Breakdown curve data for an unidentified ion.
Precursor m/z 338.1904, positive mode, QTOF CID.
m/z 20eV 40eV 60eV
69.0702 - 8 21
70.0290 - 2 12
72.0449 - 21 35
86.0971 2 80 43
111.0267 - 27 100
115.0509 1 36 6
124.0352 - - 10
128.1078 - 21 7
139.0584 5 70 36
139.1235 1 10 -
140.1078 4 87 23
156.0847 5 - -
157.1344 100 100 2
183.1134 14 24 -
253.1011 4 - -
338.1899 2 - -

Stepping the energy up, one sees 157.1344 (C8H17N2O+) lose its lead to 111.0267 (C6H7S+).
ADDUCT: [M+H]+
FORMULA: C17H27N3O2S
SMILES: Cc1ccc(CC(C)NC(=O)NCCC(=O)NC2CCCC2)s1
